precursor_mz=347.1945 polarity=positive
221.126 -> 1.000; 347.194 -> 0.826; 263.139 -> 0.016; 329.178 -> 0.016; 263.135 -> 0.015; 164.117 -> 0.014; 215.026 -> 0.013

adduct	[M+Na]+
candidate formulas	C17H34ClFS (-0.3 ppm), C17H28N2O4 (+1.1 ppm), C18H24N6 (-3.0 ppm), C12H29ClN6O2 (+3.8 ppm), C15H33FN2S2 (-5.1 ppm); 22 CHNOPSFCl formulas within 10 ppm
formula	C17H28N2O4
fragments	221.126 C10H18N2NaO2+
smiles	O=C(C1CCCCN1C(=O)CC1(O)CCCC1)N1CCOCC1
instrument	Bruker timsTOF Pro 2
collision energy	40 eV
ccs	180.4
